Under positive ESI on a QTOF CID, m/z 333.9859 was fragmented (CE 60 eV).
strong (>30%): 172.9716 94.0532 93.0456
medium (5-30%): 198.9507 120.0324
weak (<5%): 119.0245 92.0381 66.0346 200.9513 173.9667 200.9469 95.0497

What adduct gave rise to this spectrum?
[M+H]+
Provide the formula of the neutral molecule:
C10H12BrN3O3S
Deduced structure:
O=C(Nc1ccncc1Br)NC1CCS(=O)(=O)C1
